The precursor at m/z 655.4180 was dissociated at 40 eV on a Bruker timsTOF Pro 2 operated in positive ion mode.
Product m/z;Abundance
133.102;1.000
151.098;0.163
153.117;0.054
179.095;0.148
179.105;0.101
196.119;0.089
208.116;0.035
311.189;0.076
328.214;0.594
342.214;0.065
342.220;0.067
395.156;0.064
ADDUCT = [2M+H]+
NEUTRAL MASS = 327.2059
FORMULA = C18H25N5O
FRAGMENTS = 328.214 C18H26N5O+, 151.098 C7H11N4+, 133.102 C10H13+
RDBE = 9
GROUPS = urea, benzene ring, piperidine
SMILES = Cc1cc(C)c(CNC(=O)N2CCC(c3nnc[nH]3)CC2)c(C)c1
NAME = 4-(4H-1,2,4-triazol-3-yl)-N-[(2,4,6-trimethylphenyl)methyl]piperidine-1-carboxamide
